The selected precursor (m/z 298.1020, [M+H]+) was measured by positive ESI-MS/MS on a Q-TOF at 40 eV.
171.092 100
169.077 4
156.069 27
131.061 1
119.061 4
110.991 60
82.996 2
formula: C16H15N3OS
fragments: 171.092 C11H11N2+; 156.069 C10H8N2+; 110.991 C5H3OS+
smiles: O=C(c1ccsc1)N1CCCC1c1nc2ccccc2[nH]1
